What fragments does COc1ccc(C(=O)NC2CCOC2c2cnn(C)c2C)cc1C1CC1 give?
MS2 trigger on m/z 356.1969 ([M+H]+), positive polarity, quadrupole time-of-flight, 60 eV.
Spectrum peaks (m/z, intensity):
Small peaks (<5%): 128.0631 [C10H8+]; 145.0289 [C9H5O2+]; 145.0652 [C10H9O+]. Mid-size peaks (5-30%): 77.0394 [C6H5+]; 78.0476 [C6H6+]; 103.0552 [C8H7+]; 107.0498 [C7H7O+]; 117.0708 [C9H9+]; 147.0817 [C10H11O+]; 173.0611 [C11H9O2+]. Big peaks (>30%): 91.0552 [C7H7+]; 104.0628 [C8H8+]; 115.0552 [C9H7+]; 131.0505 [C9H7O+]; 132.0579 [C7H6N3+]; 175.0764 [C11H11O2+].
